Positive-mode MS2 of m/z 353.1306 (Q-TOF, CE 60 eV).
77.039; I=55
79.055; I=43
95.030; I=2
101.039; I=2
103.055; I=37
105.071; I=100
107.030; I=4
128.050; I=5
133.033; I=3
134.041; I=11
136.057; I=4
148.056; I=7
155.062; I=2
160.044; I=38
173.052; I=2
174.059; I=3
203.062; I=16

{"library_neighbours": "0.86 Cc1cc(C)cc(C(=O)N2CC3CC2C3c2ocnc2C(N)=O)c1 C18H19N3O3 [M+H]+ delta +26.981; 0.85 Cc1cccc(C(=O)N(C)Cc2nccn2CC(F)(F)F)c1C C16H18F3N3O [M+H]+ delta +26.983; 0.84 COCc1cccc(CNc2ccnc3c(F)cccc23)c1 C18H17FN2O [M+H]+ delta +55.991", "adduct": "[M+H]+", "neutral_mass": "352.1223", "candidate_formulas": "C20H17FN2O3 (+2.8 ppm), C12H21F5N2O2S (-3.0 ppm), C11H21ClN6O5 (-8.2 ppm), C12H24F3O6P (-8.3 ppm), C14H22F2N2O4S (-10.0 ppm); 91 CHNOPSFCl formulas within 10 ppm", "formula": "C20H17FN2O3", "fragments": "203.062 C11H8FN2O+; 174.059 C10H7FN2+; 160.044 C9H5FN2+; 79.055 C6H7+; 77.039 C6H5+", "smiles": "Cc1cc(=O)c(C(=O)OCCc2ccccc2)nn1-c1ccccc1F", "name": "2-phenylethyl 1-(2-fluorophenyl)-6-methyl-4-oxo-1,4-dihydropyridazine-3-carboxylate"}
